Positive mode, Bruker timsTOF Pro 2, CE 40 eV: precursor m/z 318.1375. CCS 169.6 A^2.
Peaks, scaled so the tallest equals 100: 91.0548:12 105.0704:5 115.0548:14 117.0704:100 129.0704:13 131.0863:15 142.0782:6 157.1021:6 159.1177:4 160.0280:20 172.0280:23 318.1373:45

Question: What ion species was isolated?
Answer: [M+H]+
Question: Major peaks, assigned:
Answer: 172.0280 C6H7ClN3O+; 160.0280 C5H7ClN3O+; 142.0782 C11H10+; 131.0863 C10H11+; 129.0704 C10H9+; 117.0704 C9H9+; 115.0548 C9H7+; 91.0548 C7H7+
Question: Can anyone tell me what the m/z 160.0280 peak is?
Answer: C5H7ClN3O+
Question: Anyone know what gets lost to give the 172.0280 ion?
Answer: C11H14
Question: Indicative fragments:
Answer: 91.0548 = benzyl/tropylium
Question: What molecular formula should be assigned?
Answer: C17H20ClN3O
Question: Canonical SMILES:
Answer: Cn1ncc(N2CCc3ccccc3C(C)(C)C2)c(Cl)c1=O
